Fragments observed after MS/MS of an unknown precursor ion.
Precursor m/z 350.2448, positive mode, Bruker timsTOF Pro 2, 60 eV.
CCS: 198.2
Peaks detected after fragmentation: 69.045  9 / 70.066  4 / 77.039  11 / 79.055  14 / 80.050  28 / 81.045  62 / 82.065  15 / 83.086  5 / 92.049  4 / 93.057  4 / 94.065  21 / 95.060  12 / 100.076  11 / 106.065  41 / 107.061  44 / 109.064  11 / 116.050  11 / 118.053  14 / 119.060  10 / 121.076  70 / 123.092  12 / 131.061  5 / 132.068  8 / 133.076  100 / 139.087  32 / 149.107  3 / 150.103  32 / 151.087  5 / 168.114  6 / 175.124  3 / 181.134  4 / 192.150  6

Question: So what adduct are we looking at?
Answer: [M+H]+
Question: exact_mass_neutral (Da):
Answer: 349.2365
Question: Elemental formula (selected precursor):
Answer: C19H32N3O3+
Question: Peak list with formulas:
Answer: 133.076 C8H9N2+; 121.076 C7H9N2+; 107.061 C6H7N2+; 106.065 C7H8N+; 81.045 C4H5N2+
Question: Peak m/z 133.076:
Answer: C8H9N2+
Question: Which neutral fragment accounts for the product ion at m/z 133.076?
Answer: C11H23NO3
Question: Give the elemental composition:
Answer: C19H31N3O3
Question: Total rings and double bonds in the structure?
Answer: 6
Question: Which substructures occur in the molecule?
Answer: amide, alcohol, pyrrolidine, pyrazole
Question: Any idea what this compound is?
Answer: 2-(cyclohexyloxy)-1-[(3S,4R)-3-(hydroxymethyl)-4-[1-(propan-2-yl)-1H-pyrazol-4-yl]pyrrolidin-1-yl]ethan-1-one
Question: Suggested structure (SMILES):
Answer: n1cc(C2CN(C(=O)COC3CCCCC3)CC2CO)cn1C(C)C
